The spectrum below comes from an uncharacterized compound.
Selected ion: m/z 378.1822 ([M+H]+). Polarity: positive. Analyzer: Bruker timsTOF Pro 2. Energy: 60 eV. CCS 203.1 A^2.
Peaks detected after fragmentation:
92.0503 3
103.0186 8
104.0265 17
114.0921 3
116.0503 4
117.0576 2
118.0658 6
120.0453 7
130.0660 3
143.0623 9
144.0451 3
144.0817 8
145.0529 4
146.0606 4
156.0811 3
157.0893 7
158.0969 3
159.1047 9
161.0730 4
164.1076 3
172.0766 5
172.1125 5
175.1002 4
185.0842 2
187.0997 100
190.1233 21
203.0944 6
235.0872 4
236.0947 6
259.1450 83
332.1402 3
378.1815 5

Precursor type [M+H]+; M(neutral) = 378.1822 - 1.0073 = 377.1749 Da.
Exam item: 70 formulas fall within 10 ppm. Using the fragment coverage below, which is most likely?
C19H24FN3O4 -0.4 ppm, 97%
C22H23N3O3 +2.6 ppm, 96%
C12H21F2N9O3 +3.7 ppm, 96%
C17H24ClN7O +4.9 ppm, 97%
C16H24N7O2P +5.3 ppm, 98%
Rather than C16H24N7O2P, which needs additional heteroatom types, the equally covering C22H23N3O3 is selected (+2.6 ppm, RDBE 13).
Candidate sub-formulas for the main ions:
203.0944 C12H13NO2+, loss of C10H11N2O
190.1233 C12H16NO+, loss of C10H8N2O2
187.0997 C12H13NO+, loss of C10H11N2O2
159.1047 C11H13N+, loss of C11H11N2O3
157.0893 C11H11N+, loss of C11H13N2O3
144.0817 C10H10N+, loss of C12H14N2O3
143.0623 C9H7N2+, loss of C13H17NO3
120.0453 C7H6NO+, loss of C15H18N2O2
103.0186 C7H3O+, loss of C15H21N3O2
Bond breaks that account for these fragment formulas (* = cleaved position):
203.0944 *c1ccc(C(=O)N2CC(*)C(CO)C2)cc1
190.1233 *c1ccc(C(=O)N2CC(*)C(C)C2)cc1
187.0997 *c1ccc(C(=O)N2CC(*)C(C)C2)cc1
103.0186 *C(=O)c1ccc(*)cc1
All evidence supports C22H23N3O3 with the connectivity Cc1nc2ccccc2c(=O)n1-c1ccc(C(=O)N2CC(C)C(CO)C2)cc1.
